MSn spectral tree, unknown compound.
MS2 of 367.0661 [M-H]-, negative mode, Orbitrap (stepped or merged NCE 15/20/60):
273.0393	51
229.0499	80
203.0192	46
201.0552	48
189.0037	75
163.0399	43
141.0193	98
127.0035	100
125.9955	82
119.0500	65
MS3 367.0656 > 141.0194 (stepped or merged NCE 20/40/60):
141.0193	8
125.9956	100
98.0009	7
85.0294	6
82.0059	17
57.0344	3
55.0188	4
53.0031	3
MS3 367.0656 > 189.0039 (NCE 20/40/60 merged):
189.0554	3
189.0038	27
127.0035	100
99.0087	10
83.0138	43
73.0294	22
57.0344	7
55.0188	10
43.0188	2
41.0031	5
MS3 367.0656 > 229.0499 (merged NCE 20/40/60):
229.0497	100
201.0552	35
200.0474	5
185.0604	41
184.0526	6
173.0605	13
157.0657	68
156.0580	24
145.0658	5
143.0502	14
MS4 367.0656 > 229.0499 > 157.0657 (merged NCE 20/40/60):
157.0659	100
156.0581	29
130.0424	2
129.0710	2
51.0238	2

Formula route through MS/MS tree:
C16H15O10- -(C10H10O6)-> C6H5O4-
C16H15O10- -(C10H10O3)-> C6H5O7-
C16H15O10- -(C3H6O6)-> C13H9O4-
Question: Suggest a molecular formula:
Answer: C16H16O10
Question: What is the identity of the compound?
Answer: 3-hydroxy-2-[(E)-3-(4-hydroxyphenyl)prop-2-enoyl]oxy-3-methoxycarbonylpentanedioic acid
Question: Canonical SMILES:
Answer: COC(=O)C(O)(CC(=O)O)C(OC(=O)C=Cc1ccc(O)cc1)C(=O)O
